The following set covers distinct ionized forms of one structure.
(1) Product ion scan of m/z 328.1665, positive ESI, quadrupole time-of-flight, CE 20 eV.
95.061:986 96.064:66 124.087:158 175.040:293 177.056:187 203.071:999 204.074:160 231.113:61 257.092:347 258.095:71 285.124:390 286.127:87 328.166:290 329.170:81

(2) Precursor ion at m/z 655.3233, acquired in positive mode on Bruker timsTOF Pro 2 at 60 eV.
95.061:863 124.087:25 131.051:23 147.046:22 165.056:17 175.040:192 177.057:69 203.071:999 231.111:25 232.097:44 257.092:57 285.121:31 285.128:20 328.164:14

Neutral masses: 327.1592 from 328.1665 as [M+H]+; 327.1580 from 655.3233 as [2M+H]+.
State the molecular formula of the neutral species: C18H21N3O3
Major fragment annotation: from the [2M+H]+ precursor, 232.097 C13H14NO3+; 203.071 C12H11O3+; 175.040 C10H7O3+; 95.061 C5H7N2+
SMILES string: CCOc1cccc2c1OCC(C(=O)N(C)Cc1cnn(C)c1)=C2
